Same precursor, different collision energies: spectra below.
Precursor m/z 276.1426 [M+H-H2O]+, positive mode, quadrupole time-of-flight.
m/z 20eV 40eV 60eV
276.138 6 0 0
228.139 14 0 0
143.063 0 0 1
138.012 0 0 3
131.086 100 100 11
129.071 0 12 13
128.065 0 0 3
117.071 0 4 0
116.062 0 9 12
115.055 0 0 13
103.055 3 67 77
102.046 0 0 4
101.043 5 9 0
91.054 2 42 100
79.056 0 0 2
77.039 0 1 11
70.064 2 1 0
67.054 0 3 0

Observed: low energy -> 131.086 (C10H11+) base peak; high energy -> 91.054 (C7H7+) base peak.
Question: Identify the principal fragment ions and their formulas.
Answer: 228.139 C15H18NO+, 131.086 C10H11+, 129.071 C10H9+, 116.062 C9H8+, 115.055 C9H7+, 103.055 C8H7+, 91.054 C7H7+, 77.039 C6H5+
Question: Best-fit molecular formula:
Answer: C16H23NO2S
Question: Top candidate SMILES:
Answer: CSCC(C)(O)CNC(=O)C1(c2ccccc2)CCC1
